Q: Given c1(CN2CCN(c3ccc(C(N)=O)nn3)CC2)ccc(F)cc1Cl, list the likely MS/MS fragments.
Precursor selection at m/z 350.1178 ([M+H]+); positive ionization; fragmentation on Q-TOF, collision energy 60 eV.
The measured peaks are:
TALL, above 30% of base peak: m/z 143.0066 [C7H5ClF+]
MEDIUM, 5-30%: m/z 107.0298 [C7H4F+], 108.0370 [C7H5F+]
SHORT, below 5%: m/z 83.0294, 116.9907, 122.0724, 165.0781, 191.0929 [C9H11N4O+]
